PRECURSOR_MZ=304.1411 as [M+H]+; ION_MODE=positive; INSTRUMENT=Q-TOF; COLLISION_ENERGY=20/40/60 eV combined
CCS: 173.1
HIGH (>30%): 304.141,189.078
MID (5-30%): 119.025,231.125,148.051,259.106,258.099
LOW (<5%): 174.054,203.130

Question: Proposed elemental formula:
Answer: C14H17N5O3
Question: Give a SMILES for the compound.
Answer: Cc1nn(C)c2ncc(NC(=O)NC3(C)CCOC3=O)cc12
Question: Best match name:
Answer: 3-{1,3-dimethyl-1H-pyrazolo[3,4-b]pyridin-5-yl}-1-(3-methyl-2-oxooxolan-3-yl)urea
